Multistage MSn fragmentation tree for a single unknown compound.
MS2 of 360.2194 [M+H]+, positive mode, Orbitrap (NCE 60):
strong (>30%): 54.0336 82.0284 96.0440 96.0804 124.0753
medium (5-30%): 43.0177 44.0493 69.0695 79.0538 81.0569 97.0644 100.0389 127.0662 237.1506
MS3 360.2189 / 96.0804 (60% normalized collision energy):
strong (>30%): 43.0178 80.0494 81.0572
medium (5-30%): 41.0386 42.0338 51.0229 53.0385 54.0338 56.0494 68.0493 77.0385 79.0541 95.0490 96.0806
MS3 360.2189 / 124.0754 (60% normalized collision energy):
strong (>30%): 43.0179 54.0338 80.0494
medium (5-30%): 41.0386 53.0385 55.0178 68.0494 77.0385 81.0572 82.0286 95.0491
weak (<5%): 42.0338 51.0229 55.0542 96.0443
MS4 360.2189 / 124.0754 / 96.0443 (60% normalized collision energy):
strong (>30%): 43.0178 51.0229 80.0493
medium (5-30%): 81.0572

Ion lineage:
C19H27FN5O+, minus C13H17FN4O gives C6H10N+
C19H27FN5O+, minus C12H17FN4 gives C7H10NO+, minus C2H4 gives C5H6NO+
Question: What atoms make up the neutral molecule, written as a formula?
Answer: C19H26FN5O
Question: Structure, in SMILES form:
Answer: CCc1ncnc(N2CC3CN(Cc4ncoc4C(C)C)CC3C2)c1F
